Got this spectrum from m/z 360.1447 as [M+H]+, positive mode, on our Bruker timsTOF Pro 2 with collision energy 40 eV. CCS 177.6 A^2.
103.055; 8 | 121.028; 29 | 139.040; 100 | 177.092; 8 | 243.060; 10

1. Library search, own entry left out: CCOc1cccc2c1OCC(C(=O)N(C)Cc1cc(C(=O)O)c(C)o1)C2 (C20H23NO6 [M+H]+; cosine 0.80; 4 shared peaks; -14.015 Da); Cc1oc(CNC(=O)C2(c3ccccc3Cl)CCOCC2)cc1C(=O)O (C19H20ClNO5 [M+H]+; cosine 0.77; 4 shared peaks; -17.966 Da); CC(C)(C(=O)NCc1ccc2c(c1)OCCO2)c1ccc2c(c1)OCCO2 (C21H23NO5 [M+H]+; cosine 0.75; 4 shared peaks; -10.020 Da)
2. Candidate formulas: C15H18ClN9 (+0.2 ppm), C12H21N7O4S (-0.4 ppm), C19H21NO6 (+1.5 ppm), C12H21F4N5OS (-8.0 ppm); 69 CHNOPSFCl formulas within 10 ppm
3. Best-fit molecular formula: C19H21NO6
4. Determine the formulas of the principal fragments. 177.092 C11H13O2+; 139.040 C7H7O3+; 121.028 C7H5O2+
5. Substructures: carboxylic acid, amide, benzene ring, furan
6. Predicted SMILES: N(Cc1cc(C(=O)O)c(C)o1)C(=O)C1COc2c(cccc2OCC)C1
